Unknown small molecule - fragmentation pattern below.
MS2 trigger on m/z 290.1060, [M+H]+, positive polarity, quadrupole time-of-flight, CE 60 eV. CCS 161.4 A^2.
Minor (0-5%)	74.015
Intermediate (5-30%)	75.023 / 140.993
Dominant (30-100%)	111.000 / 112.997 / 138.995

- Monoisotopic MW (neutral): 289.0982
- Composition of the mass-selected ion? C15H17ClN3O+
- Propose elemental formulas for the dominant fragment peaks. 138.995 C7H4ClO+; 111.000 C6H4Cl+; 75.023 C6H3+; 74.015 C6H2+
- Give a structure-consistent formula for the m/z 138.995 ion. C7H4ClO+
- Interpret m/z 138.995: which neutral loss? C8H13N3
- Empirical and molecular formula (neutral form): C15H16ClN3O
- RDBE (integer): 9
- Moieties: amide, benzene ring, piperidine, imidazole, aryl chloride
- Translate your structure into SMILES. O=C(c1ccccc1Cl)N1CCCC(n2ccnc2)C1
